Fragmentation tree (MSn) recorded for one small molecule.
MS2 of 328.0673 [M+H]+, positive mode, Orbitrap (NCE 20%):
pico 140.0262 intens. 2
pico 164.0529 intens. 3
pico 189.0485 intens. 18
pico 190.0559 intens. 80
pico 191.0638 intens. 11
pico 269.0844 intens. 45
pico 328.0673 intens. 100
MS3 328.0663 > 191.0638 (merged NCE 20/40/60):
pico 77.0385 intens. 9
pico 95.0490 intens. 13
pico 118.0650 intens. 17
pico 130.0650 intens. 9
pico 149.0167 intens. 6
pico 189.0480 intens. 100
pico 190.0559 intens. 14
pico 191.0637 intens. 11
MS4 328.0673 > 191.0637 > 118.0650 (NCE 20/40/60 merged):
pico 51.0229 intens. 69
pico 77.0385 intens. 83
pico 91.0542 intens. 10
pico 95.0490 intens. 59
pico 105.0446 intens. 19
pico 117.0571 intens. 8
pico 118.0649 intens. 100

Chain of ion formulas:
C17H15ClN3S+ -(C7H4ClN)-> C10H11N2S+
Formula: C17H14ClN3S
Smiles: Cc1csc(=NN=Cc2ccccc2Cl)n1-c1ccccc1
